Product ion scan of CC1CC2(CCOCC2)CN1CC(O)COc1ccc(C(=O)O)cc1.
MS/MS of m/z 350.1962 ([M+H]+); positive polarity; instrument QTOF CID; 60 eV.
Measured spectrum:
above 30% of base peak | 77.039	79.054	95.085	108.081	121.029	122.097	154.123	168.139
5-30% | 81.069	91.054	148.113	196.170
